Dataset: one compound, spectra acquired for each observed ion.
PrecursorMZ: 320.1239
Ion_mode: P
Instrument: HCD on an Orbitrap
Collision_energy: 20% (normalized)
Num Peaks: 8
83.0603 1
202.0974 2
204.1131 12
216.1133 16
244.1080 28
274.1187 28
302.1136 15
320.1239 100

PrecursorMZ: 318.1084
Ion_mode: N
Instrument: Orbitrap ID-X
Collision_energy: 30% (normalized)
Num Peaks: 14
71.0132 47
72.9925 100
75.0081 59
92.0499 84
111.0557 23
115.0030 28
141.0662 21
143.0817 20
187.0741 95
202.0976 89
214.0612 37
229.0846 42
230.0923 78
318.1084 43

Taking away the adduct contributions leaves 319.1166 from 320.1239 as [M+H]+; 319.1157 from 318.1084 as [M-H]-.
FORMULA	C15H17N3O5
FRAGMENTS	from the [M-H]- precursor, 230.0923 C12H12N3O2-, 202.0976 C11H12N3O-, 75.0081 C2H3O3-, 72.9925 C2HO3-, 71.0132 C3H3O2-
SMILES	Cc1c(NC(=O)COCC(=O)O)c(=O)n(-c2ccccc2)n1C
